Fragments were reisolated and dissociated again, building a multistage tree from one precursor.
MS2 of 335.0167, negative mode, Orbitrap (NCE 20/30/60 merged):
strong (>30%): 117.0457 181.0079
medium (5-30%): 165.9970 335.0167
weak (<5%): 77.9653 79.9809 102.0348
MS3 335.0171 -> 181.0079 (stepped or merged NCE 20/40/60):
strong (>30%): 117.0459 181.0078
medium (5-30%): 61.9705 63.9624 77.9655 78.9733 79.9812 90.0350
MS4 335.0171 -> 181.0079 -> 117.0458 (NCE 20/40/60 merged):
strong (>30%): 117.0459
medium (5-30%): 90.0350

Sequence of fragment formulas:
C14H11N2O4S2- -(C7H6O2S)-> C7H5N2O2S-
Q: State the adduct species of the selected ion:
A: [M-H]-
Q: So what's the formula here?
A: C14H12N2O4S2
Q: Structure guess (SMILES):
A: N#Cc1cccc(S(=O)(=O)NC(CC(=O)O)c2ccsc2)c1
